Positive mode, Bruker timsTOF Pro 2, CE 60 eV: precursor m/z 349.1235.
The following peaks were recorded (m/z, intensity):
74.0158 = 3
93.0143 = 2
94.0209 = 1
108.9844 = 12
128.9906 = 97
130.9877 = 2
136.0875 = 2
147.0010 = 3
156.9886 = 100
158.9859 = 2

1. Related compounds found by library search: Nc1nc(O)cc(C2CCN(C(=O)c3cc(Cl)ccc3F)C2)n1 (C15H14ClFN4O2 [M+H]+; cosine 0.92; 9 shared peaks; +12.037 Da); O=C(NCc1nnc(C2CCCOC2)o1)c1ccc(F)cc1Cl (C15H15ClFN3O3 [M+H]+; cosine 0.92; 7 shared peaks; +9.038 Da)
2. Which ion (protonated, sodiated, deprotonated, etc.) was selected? [M+H]+
3. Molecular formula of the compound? C17H18ClFN4O
4. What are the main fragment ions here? 128.9906 C6H3ClF+, 108.9844 C6H2Cl+
5. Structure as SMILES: O=C(c1ccc(F)c(Cl)c1)N1CCCC(c2n[nH]c(C3CC3)n2)C1
